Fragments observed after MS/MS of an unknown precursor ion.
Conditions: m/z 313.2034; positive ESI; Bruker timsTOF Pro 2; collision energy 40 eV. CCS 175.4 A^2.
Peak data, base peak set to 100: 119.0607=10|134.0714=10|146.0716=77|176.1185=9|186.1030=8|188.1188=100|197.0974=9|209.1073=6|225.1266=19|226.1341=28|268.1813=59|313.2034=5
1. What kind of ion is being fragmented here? [M+H]+
2. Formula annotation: C18H24N4O
3. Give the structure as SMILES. CCCn1c(NC(=O)C2NCC23CCCC3)nc2ccccc21
4. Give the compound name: N-(1-propyl-1H-1,3-benzodiazol-2-yl)-2-azaspiro[3.4]octane-1-carboxamide
